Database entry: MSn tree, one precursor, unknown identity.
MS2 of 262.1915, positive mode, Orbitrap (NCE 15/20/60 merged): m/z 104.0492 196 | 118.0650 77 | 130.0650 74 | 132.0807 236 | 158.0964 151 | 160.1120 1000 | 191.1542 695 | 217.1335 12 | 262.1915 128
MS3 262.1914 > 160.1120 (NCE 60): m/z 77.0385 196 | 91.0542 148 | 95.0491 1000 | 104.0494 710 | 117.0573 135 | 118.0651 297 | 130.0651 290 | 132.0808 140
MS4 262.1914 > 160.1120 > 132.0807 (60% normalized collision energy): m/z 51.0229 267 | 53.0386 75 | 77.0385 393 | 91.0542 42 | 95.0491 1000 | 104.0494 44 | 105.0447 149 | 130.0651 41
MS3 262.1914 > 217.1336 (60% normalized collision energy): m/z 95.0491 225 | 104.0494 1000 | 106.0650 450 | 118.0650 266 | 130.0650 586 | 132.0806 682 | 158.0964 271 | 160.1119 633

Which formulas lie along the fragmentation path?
C15H24N3O+ -(C4H10N2O)-> C11H14N+ -(C2H4)-> C9H10N+
C15H24N3O+ -(C2H7N)-> C13H17N2O+
{"adduct": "[M+H]+", "formula": "C15H23N3O", "smiles": "CCNC(=O)N(C)C1CCCN(c2ccccc2)C1"}
